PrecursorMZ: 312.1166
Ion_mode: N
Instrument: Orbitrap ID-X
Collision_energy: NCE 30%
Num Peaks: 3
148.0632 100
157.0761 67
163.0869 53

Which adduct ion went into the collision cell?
[M-H]-
Molecule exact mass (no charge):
313.1249
Give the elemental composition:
C17H19N3OS
What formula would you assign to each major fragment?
163.0869 C9H11N2O-; 148.0632 C8H8N2O-
Title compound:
(2E)-2-[1-(4-methoxyphenyl)ethylidene]-N-(3-methylphenyl)hydrazinecarbothioamide
What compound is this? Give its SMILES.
COc1ccc(C(C)=NNC(=S)Nc2cccc(C)c2)cc1
